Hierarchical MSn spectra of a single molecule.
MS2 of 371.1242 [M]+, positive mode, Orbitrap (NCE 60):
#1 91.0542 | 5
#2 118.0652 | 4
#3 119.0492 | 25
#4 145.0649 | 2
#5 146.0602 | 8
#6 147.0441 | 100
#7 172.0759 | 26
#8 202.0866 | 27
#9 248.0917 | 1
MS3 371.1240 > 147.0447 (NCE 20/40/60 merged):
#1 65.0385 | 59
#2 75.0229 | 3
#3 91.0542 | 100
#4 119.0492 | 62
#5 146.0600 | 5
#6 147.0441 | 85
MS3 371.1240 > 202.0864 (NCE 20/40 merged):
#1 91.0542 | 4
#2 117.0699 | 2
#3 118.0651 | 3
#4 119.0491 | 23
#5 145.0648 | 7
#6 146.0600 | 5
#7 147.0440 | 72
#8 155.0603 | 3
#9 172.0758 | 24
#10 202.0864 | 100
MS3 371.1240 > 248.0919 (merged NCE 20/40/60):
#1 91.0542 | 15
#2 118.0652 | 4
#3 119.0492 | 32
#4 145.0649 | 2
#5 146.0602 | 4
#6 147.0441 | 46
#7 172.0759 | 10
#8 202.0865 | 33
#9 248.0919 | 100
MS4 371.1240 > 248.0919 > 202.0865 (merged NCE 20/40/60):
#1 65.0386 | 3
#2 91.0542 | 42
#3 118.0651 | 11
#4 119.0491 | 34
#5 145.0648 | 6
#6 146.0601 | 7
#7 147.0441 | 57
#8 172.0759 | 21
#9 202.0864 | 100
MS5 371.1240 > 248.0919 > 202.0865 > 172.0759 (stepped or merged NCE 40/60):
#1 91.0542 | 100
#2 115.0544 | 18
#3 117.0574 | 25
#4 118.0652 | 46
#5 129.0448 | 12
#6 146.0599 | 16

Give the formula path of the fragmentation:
C19H19N2O6+ -(C10H12N2O4)-> C9H7O2+
C19H19N2O6+ -(C7H7NO4)-> C12H12NO2+
C19H19N2O6+ -(C6H5NO2)-> C13H14NO4+ -(CH2O2)-> C12H12NO2+ -(CH2O)-> C11H10NO+
{"formula": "C19H19N2O6+", "class": "Carboxylic acids and derivatives / Amino acids, peptides, and analogues", "smiles": "c1(C=CC(=O)NC(CC[n+]2cccc(C(=O)O)c2)C(=O)O)ccc(O)cc1"}
